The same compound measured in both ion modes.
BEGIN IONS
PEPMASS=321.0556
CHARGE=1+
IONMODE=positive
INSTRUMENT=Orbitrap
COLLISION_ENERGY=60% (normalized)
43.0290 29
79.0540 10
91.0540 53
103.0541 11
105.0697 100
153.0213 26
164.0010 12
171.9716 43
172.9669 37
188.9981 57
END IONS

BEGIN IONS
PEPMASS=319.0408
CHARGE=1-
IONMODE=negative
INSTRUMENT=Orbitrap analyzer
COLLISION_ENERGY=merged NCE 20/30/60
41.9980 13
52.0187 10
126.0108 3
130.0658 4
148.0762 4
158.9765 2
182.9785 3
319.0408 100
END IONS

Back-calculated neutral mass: 320.0483 from 321.0556 as [M+H]+; 320.0481 from 319.0408 as [M-H]-.
{"formula": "C16H14Cl2N2O", "fragments": "from the [M+H]+ precursor, 188.9981 C7H7Cl2N2+; 171.9716 C7H4Cl2N+; 105.0697 C8H9+; 91.0540 C7H7+; 43.0290 CH3N2+", "smiles": "O=C(CCc1ccccc1)NN=Cc1cccc(Cl)c1Cl"}
